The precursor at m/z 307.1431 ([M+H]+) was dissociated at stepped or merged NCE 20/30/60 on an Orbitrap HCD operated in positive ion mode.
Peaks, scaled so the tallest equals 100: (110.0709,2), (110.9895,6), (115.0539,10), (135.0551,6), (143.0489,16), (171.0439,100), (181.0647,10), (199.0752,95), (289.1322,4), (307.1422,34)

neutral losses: H2O (water) to 289.1322
formula: C19H18N2O2
smiles: O(CC)c1ccc2ccccc2c1C(=O)Nc1cc(C)ccn1
name: 2-ethoxy-N-(4-methyl-2-pyridinyl)-1-naphthamide
